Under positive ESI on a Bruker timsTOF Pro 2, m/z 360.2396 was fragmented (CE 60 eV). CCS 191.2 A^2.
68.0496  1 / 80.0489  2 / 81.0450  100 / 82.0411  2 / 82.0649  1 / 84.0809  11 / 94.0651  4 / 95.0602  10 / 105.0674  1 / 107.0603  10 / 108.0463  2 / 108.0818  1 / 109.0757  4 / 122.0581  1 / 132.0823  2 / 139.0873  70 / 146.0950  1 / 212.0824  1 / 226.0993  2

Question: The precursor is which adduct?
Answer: [M+H]+
Question: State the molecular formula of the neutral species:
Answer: C19H29N5O2
Question: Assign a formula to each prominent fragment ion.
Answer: 139.0873 C7H11N2O+, 109.0757 C6H9N2+, 107.0603 C6H7N2+, 95.0602 C5H7N2+, 94.0651 C6H8N+, 84.0809 C5H10N+, 81.0450 C4H5N2+
Question: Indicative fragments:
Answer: 84.0809 = tetrahydropyridinium (piperidine type)
Question: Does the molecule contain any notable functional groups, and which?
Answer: amide, methoxy, tertiary amine, piperidine, pyrazole
Question: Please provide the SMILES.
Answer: CNC(=O)c1ccc(C2CCCCN2Cc2cnn(CCOC)c2)n1C
